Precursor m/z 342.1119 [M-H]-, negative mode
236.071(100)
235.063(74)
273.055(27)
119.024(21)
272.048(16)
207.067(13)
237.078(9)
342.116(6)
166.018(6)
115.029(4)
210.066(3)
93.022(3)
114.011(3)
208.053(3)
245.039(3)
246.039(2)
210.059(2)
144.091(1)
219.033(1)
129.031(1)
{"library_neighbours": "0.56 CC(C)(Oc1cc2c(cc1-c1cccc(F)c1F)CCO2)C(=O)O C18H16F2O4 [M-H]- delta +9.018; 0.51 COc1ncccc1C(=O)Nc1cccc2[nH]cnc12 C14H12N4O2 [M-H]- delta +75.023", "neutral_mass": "343.1200", "formula": "C17H18ClN5O", "smiles": "Cc1c(Cl)cnc(NCc2cc(OC3CCNC3)ccn2)c1C#N", "name": "5-chloro-4-methyl-2-({[4-(pyrrolidin-3-yloxy)pyridin-2-yl]methyl}amino)pyridine-3-carbonitrile", "instrument": "Bruker timsTOF Pro 2", "collision_energy": "40 eV", "ccs": "183.4"}
